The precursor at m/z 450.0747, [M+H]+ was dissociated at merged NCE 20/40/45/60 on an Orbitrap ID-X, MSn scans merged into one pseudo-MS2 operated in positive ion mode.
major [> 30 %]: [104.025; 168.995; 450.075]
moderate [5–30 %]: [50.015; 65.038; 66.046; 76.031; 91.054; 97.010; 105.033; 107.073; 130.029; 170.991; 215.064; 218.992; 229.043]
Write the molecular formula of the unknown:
C20H17F2N3O3S2
SMILES:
Cc1ccc(-n2nc3c(c2NC(=O)c2ccccc2S(=O)(=O)C(F)F)CSC3)cc1
